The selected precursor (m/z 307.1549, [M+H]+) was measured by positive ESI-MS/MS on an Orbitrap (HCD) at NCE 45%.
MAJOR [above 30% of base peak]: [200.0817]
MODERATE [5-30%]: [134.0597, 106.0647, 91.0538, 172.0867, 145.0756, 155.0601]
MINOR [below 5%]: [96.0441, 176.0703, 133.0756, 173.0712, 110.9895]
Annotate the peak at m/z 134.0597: C8H8NO+. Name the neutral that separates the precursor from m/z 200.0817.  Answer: C7H9N. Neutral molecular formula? C18H18N4O. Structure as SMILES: CCc1c(C(=O)N(C)c2ccccc2)cnn1-c1ccccn1.
